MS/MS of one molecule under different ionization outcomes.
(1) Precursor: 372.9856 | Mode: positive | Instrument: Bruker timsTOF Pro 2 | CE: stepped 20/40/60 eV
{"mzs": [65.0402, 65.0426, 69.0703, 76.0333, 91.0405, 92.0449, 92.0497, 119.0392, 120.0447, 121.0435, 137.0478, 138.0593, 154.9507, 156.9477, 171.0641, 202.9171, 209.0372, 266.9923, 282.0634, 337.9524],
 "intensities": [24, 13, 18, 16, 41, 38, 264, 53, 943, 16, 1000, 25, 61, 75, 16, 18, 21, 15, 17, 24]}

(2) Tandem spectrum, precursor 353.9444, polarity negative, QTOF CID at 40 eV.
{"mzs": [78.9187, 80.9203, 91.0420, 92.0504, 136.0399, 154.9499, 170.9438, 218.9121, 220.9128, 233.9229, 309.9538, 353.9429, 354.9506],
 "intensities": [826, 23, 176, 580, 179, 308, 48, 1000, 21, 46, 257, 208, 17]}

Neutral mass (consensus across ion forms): 354.9518 from 372.9856 as [M+NH4]+; 354.9517 from 353.9444 as [M-H]-
Formula	C13H10BrNO4S
Fragments	from the [M+NH4]+ precursor, 154.9507 C6H4Br+; 137.0478 C7H7NO2+; 120.0447 C7H6NO+; 92.0497 C6H6N+
Smiles	O=C(O)c1cccc(NS(=O)(=O)c2ccc(Br)cc2)c1
Name	3-(4-bromobenzenesulfonamido)benzoic acid
